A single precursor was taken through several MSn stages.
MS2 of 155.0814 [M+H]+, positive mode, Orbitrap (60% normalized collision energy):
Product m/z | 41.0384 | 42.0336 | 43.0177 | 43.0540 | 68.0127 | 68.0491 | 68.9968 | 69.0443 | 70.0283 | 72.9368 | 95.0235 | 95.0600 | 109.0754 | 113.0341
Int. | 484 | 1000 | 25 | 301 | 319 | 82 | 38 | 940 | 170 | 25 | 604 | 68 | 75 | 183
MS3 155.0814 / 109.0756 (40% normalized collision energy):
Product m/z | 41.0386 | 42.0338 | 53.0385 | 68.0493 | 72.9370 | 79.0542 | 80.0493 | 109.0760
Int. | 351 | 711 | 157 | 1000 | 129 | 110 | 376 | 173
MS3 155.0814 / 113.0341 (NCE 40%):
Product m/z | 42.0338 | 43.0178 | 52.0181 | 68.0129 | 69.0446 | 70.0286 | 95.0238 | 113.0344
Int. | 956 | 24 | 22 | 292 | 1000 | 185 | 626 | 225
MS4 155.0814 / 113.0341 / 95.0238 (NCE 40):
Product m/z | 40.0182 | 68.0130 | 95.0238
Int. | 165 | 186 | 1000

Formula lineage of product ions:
C7H11N2O2+, minus CH2O2 gives C6H9N2+
C7H11N2O2+, minus C3H6 gives C4H5N2O2+, minus H2O gives C4H3N2O+
{"formula": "C7H10N2O2", "smiles": "CC(C)n1cc(C(=O)O)cn1", "name": "1-Isopropyl-1H-pyrazole-4-carboxylic acid"}
